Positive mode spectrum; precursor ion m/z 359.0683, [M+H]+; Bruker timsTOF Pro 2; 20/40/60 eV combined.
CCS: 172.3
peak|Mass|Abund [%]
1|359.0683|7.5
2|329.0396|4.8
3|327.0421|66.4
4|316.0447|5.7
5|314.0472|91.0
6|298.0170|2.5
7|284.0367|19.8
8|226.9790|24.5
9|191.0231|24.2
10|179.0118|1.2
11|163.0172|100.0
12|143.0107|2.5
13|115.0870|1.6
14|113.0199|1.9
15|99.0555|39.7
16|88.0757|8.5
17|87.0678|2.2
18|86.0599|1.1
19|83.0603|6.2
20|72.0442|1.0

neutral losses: CH4O (methanol) to 327.0421, CH3NO (formamide (or NH3 + CO)) to 314.0472
formula: C12H14F4N2O4S
smiles: COCCN(CC(N)=O)S(=O)(=O)c1ccc(F)c(C(F)(F)F)c1
